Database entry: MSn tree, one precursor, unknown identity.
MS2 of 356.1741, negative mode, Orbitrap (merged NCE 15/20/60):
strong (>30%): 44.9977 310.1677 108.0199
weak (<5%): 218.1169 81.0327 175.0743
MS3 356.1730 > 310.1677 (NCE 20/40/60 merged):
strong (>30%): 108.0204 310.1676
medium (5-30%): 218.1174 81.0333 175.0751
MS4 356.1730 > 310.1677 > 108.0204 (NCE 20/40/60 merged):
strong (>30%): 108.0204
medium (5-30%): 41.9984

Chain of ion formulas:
C18H22N5O3- -(CH2O2)-> C17H20N5O- -(C13H18N2)-> C4H2N3O-
- What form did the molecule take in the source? [M+HCOO]-
- Predicted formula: C17H21N5O
- Chemical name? rac-(1R,5R,6S)-6-amino-N-{1-[(pyridin-3-yl)methyl]-1H-pyrazol-4-yl}bicyclo[3.2.0]heptane-3-carboxamide
- What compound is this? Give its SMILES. NC1CC2CC(C(=O)Nc3cnn(Cc4cccnc4)c3)CC12
